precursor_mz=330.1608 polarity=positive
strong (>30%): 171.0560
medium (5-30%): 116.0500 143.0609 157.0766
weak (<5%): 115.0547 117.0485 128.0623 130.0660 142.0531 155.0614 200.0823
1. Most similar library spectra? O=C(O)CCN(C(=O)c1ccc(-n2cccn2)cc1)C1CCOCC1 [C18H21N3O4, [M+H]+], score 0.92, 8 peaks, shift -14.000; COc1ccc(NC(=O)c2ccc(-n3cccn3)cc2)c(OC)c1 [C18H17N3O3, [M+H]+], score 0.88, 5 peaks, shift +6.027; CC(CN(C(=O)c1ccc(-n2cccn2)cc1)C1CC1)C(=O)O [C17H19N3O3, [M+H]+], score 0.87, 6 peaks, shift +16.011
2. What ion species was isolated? [M+H]+
3. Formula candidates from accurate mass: C21H19N3O (+2.2 ppm), C12H26Cl2FN5 (-4.3 ppm), C8H21F2N9OS (-6.9 ppm), C17H25ClFNO2 (-6.9 ppm), C13H26ClF2N3S (+9.5 ppm); 41 CHNOPSFCl formulas within 10 ppm
4. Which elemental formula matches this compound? C21H19N3O
5. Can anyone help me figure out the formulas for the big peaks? 171.0560 C10H7N2O+; 143.0609 C9H7N2+; 116.0500 C8H6N+
6. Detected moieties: amide, benzene ring, pyrazole
7. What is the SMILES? O=C(c1ccc(-n2cccn2)cc1)N1CC=C(c2ccccc2)CC1
8. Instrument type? Bruker timsTOF Pro 2
9. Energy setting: 40 eV
10. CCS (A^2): 186.7
